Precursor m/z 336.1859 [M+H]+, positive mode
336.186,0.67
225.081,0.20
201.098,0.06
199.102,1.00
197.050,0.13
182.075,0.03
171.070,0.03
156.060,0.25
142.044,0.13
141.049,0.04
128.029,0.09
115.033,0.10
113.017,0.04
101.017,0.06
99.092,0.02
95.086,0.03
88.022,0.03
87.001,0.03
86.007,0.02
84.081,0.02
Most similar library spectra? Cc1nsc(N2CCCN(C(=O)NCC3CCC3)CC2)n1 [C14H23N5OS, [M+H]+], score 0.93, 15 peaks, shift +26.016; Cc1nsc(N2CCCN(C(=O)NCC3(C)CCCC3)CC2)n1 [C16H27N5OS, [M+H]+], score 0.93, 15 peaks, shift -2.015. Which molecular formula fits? C16H25N5OS. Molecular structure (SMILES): Cc1nsc(N2CCCN(C(=O)NCC3CC=CCC3)CC2)n1. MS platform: Bruker timsTOF Pro 2. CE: 20/40/60 eV combined. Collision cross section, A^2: 172.9.
